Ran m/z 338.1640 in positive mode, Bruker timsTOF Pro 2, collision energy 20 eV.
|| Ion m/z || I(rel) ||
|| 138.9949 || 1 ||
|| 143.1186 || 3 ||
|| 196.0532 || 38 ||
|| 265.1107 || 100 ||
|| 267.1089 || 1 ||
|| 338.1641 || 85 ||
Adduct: [M+H]+
Candidate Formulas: C13H25FN3O4P (+0.2 ppm), C14H25ClFN3O3 (-0.4 ppm), C13H17F2N9 (-2.3 ppm), C17H24ClN3O2 (+3.0 ppm), C12H22ClF2N7 (-7.7 ppm); 37 CHNOPSFCl formulas within 10 ppm
Formula: C17H24ClN3O2
Smiles: C(CCN1CCCC1C(=O)N(C)C)NC(=O)c1ccccc1Cl
Name: 1-{3-[(2-chlorophenyl)formamido]propyl}-N,N-dimethylpyrrolidine-2-carboxamide
